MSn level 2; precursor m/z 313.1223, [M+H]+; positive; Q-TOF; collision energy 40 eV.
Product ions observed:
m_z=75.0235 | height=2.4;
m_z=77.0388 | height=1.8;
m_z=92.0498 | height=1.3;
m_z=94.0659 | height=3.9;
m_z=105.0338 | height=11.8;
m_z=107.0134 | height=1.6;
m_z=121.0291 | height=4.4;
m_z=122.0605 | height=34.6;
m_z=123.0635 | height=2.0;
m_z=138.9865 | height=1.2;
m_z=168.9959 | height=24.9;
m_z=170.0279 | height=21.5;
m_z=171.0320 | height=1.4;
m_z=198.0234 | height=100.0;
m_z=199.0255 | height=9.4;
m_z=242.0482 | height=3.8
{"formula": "C14H20N2O4S", "smiles": "CCC1CN(C(=O)c2cccc(S(=O)(=O)NC)c2)CCO1"}
